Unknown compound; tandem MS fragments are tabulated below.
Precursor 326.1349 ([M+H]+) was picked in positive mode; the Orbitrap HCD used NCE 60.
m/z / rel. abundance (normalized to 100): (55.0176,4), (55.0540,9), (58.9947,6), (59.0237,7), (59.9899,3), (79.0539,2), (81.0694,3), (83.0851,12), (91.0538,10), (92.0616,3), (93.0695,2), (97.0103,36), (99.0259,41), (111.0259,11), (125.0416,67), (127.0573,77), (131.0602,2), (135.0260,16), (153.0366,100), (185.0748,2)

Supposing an [M+H]+ ion, M works out to 326.1349 - 1.0073 = 325.1276 Da.
Tolerance 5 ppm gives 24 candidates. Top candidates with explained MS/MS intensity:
C15H23N3OS2 -1.9 ppm, 100%
C17H24ClNOS +2.8 ppm, 97%
C16H24NO2PS +3.3 ppm, 97%
C15H20FN3O2S +4.9 ppm, 100%
Coverage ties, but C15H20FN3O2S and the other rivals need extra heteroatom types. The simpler C15H23N3OS2 is right (-1.9 ppm; RDBE 6).
Fragments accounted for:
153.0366 C8H9OS+, loss of C7H15N3S
135.0260 C8H7S+, loss of C7H17N3OS
127.0573 C7H11S+, loss of C8H13N3OS
125.0416 C7H9S+, loss of C8H15N3OS
111.0259 C6H7S+, loss of C9H17N3OS
99.0259 C5H7S+, loss of C10H17N3OS
97.0103 C5H5S+, loss of C10H19N3OS
83.0851 C6H11+, loss of C9H13N3OS2
55.0540 C4H7+, loss of C11H17N3OS2
Pieces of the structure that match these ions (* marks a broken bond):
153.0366 *C(=O)c1csc(C)c1CC
127.0573 *c1csc(C)c1CC
125.0416 *c1csc(C)c1CC
99.0259 *c1csc(C)c1*
Matched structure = N-cyclohexyl-2-[(4-ethyl-5-methyl-3-thienyl)carbonyl]hydrazinecarbothioamide, C15H23N3OS2, O=C(NNC(=S)NC1CCCCC1)c1csc(C)c1CC
